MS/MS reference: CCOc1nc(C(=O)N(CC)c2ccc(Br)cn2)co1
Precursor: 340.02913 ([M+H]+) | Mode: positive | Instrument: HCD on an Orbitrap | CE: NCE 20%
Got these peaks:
strong (>30%): 340.02862 [C13H15BrN3O3+] 311.99756 [C11H11BrN3O3+] 293.98709 [C11H9BrN3O2+] 268.00778 [C10H11BrN3O+] 239.97655 [C8H7BrN3O+]
medium (5-30%): 283.96652 [C9H7BrN3O3+] 265.95578 [C9H5BrN3O2+]
